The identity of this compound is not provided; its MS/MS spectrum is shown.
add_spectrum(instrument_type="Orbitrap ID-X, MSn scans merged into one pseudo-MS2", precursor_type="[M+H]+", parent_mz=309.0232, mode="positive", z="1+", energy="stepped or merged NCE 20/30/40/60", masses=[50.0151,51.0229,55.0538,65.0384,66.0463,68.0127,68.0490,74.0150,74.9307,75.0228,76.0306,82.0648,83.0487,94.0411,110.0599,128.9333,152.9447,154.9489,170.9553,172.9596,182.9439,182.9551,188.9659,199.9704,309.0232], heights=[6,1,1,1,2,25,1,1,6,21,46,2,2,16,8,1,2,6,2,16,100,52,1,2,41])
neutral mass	308.0160
formula	C13H13BrN2O2
rdbe	8
smiles	O=C1C=C(NNC(=O)c2ccccc2Br)CCC1
